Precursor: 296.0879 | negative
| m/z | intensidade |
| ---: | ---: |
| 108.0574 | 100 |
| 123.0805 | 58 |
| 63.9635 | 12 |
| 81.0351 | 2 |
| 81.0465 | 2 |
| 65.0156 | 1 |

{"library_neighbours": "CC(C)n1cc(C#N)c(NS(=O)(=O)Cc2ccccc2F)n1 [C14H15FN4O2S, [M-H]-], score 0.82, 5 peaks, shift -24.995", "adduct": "[M-H]-", "candidate_formulas": "C13H16FN3O2S (+1.5 ppm), C10H17F2N3O3S (-2.3 ppm), C12H21ClFNO2S (-4.6 ppm); 35 CHNOPSFCl formulas within 10 ppm", "formula": "C13H16FN3O2S", "smiles": "CC(C)n1nccc1NS(=O)(=O)Cc1cccc(F)c1", "instrument": "Bruker timsTOF Pro 2", "collision_energy": "40 eV", "ccs": "164.1"}
